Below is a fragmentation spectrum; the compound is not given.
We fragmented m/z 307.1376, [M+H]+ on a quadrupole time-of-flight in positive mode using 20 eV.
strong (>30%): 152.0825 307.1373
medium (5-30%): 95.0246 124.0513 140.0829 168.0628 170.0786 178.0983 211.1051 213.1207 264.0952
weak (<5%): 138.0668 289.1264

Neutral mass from [M+H]+: 307.1376 - 1.0073 = 306.1303 Da.
Mass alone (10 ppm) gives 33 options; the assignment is C15H16F2N4O, error +3.6 ppm, RDBE 9.
Major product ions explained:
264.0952 C13H12F2N3O+, loss of C2H5N
211.1051 C11H13F2N2+, loss of C4H4N2O
178.0983 C9H12N3O+, loss of C6H5F2N
168.0628 C9H8F2N+, loss of C6H9N3O
152.0825 C7H10N3O+, loss of C8H7F2N
124.0513 C5H6N3O+, loss of C10H11F2N
95.0246 C4H3N2O+, loss of C11H14F2N2
Give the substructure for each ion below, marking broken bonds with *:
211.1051 *N1CCCN(c2ccc(F)c(F)c2)CC1
178.0983 *CCCN(CC*)C(=O)c1cc[nH]n1
95.0246 *C(=O)c1cc[nH]n1
Pretty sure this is O=C(c1cc[nH]n1)N1CCCN(c2ccc(F)c(F)c2)CC1 - formula checks out as C15H16F2N4O.
